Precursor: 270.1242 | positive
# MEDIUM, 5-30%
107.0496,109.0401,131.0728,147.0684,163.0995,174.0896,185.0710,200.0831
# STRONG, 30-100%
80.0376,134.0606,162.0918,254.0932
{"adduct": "[M+H]+", "formula": "C15H15N3O2", "smiles": "c12ccc(C)cc1OC(C)CN2C(=O)c1ccnnc1", "name": "2,7-dimethyl-4-(pyridazine-4-carbonyl)-3,4-dihydro-2H-1,4-benzoxazine", "instrument": "Bruker timsTOF Pro 2", "collision_energy": "40 eV", "ccs": "165.6"}
